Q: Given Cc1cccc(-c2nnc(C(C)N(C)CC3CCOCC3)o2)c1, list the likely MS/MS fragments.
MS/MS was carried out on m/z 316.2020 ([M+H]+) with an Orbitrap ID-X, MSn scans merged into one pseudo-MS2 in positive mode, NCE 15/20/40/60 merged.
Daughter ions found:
156.138:100 = C9H18NO+
99.080:60 = C6H11O+
69.070:34 = C5H9+
41.039:18 = C3H5+
81.070:17 = C6H9+
97.065:14 = C6H9O+
43.018:11 = C2H3O+
57.033:9 = C3H5O+
58.065:7 = C3H8N+
55.054:6 = C4H7+
79.054:6 = C6H7+
67.054:4 = C5H7+
43.054:2 = C3H7+
